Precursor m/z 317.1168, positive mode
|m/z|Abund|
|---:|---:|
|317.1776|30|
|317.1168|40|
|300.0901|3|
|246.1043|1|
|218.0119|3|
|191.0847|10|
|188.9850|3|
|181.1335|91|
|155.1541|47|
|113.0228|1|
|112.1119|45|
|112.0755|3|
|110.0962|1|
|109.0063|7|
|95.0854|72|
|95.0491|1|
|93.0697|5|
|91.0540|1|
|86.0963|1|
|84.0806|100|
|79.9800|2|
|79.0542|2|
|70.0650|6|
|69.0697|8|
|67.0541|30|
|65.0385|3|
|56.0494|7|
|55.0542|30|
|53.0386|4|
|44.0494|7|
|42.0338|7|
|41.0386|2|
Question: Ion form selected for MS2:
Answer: [M+H]+
Question: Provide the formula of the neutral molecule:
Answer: C13H20N2O5S
Question: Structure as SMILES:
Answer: COC(=O)c1coc(S(=O)(=O)NC2CCCCC2CN)c1
Question: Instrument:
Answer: Orbitrap ID-X, MSn scans merged into one pseudo-MS2
Question: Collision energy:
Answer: NCE 20/30/40/60 merged
